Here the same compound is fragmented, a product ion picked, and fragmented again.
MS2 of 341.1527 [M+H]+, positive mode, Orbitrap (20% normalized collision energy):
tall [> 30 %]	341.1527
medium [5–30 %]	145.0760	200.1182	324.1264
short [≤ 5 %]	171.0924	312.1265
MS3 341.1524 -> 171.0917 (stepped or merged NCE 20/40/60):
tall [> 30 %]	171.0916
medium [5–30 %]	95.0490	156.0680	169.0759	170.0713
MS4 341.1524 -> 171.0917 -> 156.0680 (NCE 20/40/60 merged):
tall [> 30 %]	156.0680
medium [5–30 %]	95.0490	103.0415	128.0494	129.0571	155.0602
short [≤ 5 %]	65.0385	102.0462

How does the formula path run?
C19H22ClN4+ -(C8H11ClN2)-> C11H11N2+ -(CH3)-> C10H8N2+
- Formula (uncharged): C19H21ClN4
- What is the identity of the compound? Liproxstatin-1
- Translate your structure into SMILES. Clc1cccc(CN=C2Nc3ccccc3NC23CCNCC3)c1
